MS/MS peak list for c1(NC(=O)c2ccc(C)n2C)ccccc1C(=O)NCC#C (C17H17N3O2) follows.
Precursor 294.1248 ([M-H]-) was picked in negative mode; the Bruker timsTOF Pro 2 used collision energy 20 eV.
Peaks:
m/z:199.051 relInt:16 ann:C11H7N2O2-
m/z:213.104 relInt:26 ann:C13H13N2O-
m/z:239.082 relInt:26 ann:C14H11N2O2-
m/z:241.098 relInt:11 ann:C14H13N2O2-
m/z:250.135 relInt:27 ann:C16H16N3-
m/z:267.115 relInt:8
m/z:276.115 relInt:40 ann:C17H14N3O-
m/z:294.125 relInt:100 ann:C17H16N3O2-
